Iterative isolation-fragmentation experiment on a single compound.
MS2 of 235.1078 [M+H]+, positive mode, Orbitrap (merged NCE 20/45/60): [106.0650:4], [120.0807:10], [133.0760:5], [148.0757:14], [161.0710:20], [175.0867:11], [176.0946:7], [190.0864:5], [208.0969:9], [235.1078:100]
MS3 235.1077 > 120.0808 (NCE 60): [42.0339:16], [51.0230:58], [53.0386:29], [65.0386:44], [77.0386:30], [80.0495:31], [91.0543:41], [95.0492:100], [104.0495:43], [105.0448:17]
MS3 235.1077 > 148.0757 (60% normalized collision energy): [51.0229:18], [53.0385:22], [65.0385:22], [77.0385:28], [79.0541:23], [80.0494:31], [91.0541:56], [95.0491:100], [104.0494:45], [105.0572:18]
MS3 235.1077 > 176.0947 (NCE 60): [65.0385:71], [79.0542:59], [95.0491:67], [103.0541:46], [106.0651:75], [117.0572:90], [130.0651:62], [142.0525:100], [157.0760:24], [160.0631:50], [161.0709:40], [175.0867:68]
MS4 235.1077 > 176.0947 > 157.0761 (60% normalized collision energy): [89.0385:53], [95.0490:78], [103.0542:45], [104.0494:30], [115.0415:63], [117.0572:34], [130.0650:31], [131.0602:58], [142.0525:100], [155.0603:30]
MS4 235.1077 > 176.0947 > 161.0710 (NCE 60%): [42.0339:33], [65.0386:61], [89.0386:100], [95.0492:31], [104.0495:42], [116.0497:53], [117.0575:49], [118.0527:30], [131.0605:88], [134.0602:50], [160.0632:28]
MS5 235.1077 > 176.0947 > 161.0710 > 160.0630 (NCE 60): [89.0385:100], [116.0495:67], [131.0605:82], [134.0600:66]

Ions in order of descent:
C12H15N2O3+ -(C2H3O2)-> C10H12N2O+ -(H3O)-> C10H9N2+
C12H15N2O3+ -(C2H3O2)-> C10H12N2O+ -(CH3)-> C9H9N2O+ -(H)-> C9H8N2O+
Question: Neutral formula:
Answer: C12H14N2O3
Question: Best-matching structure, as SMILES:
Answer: Cc1nc2onc(C)c2c(C)c1CCC(=O)O
